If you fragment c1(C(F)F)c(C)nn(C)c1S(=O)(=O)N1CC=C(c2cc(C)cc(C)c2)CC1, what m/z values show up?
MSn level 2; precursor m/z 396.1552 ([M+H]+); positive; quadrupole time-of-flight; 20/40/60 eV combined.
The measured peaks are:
strong (>30%): 238.0461 396.1554
medium (5-30%): 105.0388 126.0592 131.0421 146.0658 147.0733 211.0354
Collision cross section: 189.5
